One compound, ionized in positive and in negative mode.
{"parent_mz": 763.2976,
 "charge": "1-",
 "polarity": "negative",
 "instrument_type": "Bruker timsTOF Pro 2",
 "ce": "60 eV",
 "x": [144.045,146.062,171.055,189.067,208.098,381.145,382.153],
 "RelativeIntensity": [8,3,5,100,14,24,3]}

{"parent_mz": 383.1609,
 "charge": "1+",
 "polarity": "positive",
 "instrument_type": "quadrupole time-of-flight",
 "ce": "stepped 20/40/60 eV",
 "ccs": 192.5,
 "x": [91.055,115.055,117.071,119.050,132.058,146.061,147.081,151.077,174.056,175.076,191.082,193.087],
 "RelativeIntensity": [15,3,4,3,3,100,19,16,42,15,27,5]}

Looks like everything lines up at 382.1524 from 763.2976 as [2M-H]-; 382.1536 from 383.1609 as [M+H]+ neutral.
Question: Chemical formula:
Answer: C21H22N2O5
Question: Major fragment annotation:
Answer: from the [2M-H]- precursor, 381.145 C21H21N2O5-; 208.098 C11H14NO3-; 189.067 C10H9N2O2-; 171.055 C10H7N2O-; 144.045 C9H6NO-
Question: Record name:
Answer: 3-(3-methoxyphenyl)-3-[2-(1-oxo-2,3-dihydro-1H-isoindol-2-yl)acetamido]butanoic acid
Question: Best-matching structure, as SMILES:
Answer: COc1cccc(C(C)(CC(=O)O)NC(=O)CN2Cc3ccccc3C2=O)c1
